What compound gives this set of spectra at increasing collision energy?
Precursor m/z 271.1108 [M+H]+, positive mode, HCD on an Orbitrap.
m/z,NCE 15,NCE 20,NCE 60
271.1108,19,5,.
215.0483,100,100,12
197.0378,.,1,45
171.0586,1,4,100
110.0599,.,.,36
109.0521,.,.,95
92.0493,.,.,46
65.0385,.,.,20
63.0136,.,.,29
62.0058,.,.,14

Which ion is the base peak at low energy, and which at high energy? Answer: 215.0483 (C8H11N2O3S+) and 171.0586 (C7H11N2OS+), respectively.
Major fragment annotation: 215.0483 C8H11N2O3S+; 197.0378 C8H9N2O2S+; 171.0586 C7H11N2OS+; 110.0599 C6H8NO+; 109.0521 C6H7NO+; 92.0493 C6H6N+; 62.0058 CH4NS+
MolecularFormula: C12H18N2O3S
Candidate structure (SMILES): c1cc(NC(=O)OC(C)(C)C)cc(S(C)(=N)=O)c1
